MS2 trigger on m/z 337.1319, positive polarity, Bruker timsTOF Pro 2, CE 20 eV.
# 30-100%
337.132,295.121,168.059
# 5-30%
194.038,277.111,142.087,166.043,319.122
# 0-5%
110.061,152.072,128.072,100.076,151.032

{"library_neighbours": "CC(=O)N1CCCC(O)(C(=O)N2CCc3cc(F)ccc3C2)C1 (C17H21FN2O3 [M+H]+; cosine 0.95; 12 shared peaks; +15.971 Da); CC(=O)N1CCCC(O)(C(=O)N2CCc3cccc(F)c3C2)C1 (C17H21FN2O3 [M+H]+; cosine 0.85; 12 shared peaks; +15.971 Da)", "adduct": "[M+H]+", "formula": "C17H21ClN2O3", "neutral_losses": "C2H2O (ketene) to 295.121", "smiles": "CC(=O)N1CCCC(O)(C(=O)N2CCc3cc(Cl)ccc3C2)C1"}
